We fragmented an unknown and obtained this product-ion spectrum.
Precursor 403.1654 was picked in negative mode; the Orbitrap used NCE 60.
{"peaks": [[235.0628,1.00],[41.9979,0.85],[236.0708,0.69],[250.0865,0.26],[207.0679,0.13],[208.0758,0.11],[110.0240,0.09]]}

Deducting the [M-H]- adduct from the precursor gives 403.1654 + 1.0073 = 404.1727 Da.
The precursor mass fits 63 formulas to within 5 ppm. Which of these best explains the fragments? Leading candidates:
C19H25ClN6O2 -0.2 ppm, 73%
C18H25N6O3P +0.3 ppm, 73%
C17H21FN8O3 +1.5 ppm, 73%
C24H24N2O4 -2.3 ppm, 73%
Candidate C24H24N2O4 preferred (-2.3 ppm, RDBE 14); candidates such as C19H25ClN6O2 achieve the same coverage only with more heteroatom kinds.
The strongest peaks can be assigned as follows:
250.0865 C16H12NO2-, loss of C8H11NO2
236.0708 C15H10NO2-, loss of C9H13NO2
235.0628 C15H9NO2-, loss of C9H14NO2
208.0758 C14H10NO-, loss of C10H13NO3
110.0240 C5H4NO2-, loss of C19H19NO2
41.9979 CNO-, loss of C23H23NO3; cyanate
Product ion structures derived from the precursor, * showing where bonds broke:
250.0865 *Oc1ccc(C(*)c2c[nH]c3ccccc23)cc1OC
110.0240 *NC(=O)c1ccco1
In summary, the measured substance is C(NC(=O)c1ccco1)C(c1ccc(OCC)c(OC)c1)c1c[nH]c2ccccc12, of composition C24H24N2O4.
